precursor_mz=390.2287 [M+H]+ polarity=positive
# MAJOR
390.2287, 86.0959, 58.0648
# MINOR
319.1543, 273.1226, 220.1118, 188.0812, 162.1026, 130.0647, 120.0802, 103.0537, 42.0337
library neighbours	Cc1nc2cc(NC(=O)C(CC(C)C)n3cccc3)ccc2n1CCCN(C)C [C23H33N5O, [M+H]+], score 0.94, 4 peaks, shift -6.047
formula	C23H27N5O
fragments	319.1543 C19H19N4O+; 86.0959 C5H12N+; 58.0648 C3H8N+
smiles	Cc1nc2cc(NC(=O)Cc3c[nH]c4ccccc34)ccc2n1CCCN(C)C
instrument	Orbitrap ID-X
collision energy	NCE 20/30/60 merged
